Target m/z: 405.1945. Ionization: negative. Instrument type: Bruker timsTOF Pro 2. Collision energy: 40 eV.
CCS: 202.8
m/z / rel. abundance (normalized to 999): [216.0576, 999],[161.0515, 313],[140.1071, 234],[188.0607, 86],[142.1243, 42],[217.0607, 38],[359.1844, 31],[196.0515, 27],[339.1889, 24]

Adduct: [M+HCOO]-
Formula: C19H25FN4O2
Smiles: CCCC1(CO)CCN(C(=O)NCc2ccc(-n3ccnc3)c(F)c2)C1
Name: N-{[3-fluoro-4-(1H-imidazol-1-yl)phenyl]methyl}-3-(hydroxymethyl)-3-propylpyrrolidine-1-carboxamide
